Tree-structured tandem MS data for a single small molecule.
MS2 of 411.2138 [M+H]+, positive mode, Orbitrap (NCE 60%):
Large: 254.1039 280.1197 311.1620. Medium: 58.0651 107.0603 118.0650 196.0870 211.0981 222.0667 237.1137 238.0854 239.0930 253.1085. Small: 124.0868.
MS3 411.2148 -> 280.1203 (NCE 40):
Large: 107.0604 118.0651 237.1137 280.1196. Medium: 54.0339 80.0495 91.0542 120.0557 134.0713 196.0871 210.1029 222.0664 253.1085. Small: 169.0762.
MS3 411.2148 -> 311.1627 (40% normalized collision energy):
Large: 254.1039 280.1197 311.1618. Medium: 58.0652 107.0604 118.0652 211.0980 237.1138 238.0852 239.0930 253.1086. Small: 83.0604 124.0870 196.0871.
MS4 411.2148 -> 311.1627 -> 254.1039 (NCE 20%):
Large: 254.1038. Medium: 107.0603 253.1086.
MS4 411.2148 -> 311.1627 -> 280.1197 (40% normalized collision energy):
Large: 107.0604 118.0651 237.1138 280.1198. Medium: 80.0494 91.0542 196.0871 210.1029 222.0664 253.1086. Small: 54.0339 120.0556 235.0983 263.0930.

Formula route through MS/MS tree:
C21H27N6O3+ -(C6H13NO2)-> C15H14N5O+
C21H27N6O3+ -(C5H8O2)-> C16H19N6O+ -(C3H7N)-> C13H12N5O+
C21H27N6O3+ -(C5H8O2)-> C16H19N6O+ -(CH5N)-> C15H14N5O+
FORMULA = C21H26N6O3
SMILES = CN(CCNc1ccc2ncc(-c3ccc(C(N)=O)cc3)n2n1)C(=O)OC(C)(C)C
